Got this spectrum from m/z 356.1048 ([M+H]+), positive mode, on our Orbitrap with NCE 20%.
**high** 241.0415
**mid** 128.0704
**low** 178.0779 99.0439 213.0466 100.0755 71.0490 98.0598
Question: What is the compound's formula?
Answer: C20H18ClNO3
Question: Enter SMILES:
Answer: O=C(NCc1oc2ccc(Cl)cc2c1-c1ccccc1)C1CCOC1
